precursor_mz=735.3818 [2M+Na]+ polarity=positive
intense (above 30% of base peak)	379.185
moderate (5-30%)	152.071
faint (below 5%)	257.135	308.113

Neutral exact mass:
356.1961
Anyone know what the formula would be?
C18H24N6O2
Any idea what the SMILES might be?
n1(CC(=O)N2CCC(c3cc(O)nc(N4CCCC4)n3)C2)nccc1C
Instrument:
Bruker timsTOF Pro 2
Collision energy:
60 eV
Collision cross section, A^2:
266.1
